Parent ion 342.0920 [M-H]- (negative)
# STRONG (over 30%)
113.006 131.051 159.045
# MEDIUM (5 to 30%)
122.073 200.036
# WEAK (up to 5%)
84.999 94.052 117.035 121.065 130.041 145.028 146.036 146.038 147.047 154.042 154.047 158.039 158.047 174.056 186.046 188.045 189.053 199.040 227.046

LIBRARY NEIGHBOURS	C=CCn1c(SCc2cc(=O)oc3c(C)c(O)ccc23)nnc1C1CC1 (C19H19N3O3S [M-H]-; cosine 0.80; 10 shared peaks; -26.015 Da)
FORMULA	C17H17N3O3S
PRECURSOR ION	C17H16N3O3S-
RDBE	11
SMILES	C=CCn1c(C)nnc1SCc1cc(=O)oc2c(C)c(O)ccc12
INSTRUMENT	Bruker timsTOF Pro 2
COLLISION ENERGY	60 eV
CCS	174.5
